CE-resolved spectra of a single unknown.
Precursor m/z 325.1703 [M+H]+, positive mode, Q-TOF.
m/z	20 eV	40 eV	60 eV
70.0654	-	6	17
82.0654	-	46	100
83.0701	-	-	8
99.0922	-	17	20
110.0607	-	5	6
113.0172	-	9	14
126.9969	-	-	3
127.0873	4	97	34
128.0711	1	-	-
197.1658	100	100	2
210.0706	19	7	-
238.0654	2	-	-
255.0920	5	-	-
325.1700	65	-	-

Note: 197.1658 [C11H21N2O+] is the top peak at low CE, replaced by 82.0654 [C5H8N+] once the energy is high.
Peak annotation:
210.0706 C9H12N3OS+; 197.1658 C11H21N2O+; 127.0873 C6H11N2O+; 113.0172 C4H5N2S+; 99.0922 C5H11N2+; 82.0654 C5H8N+; 70.0654 C4H8N+
Elemental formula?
C15H24N4O2S
Structure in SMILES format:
CCC(C)(C)NC(=O)CN1CCCC1C(=O)Nc1nccs1
